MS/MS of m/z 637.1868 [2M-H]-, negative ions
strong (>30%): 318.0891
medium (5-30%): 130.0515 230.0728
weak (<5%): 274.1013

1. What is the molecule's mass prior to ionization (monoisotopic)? 319.0968
2. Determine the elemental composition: C15H14FN3O4
3. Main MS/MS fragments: 318.0891 C15H13FN3O4-; 130.0515 C5H8NO3-
4. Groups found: carboxylic acid, amide, benzene ring, morpholine, pyrazole, aryl fluoride
5. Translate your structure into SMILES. O=C(O)C1CN(C(=O)c2c[nH]nc2-c2ccc(F)cc2)CCO1
6. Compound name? 4-[3-(4-fluorophenyl)-1H-pyrazole-4-carbonyl]morpholine-2-carboxylic acid
7. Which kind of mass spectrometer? Bruker timsTOF Pro 2
8. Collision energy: 40 eV
9. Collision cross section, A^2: 247.9
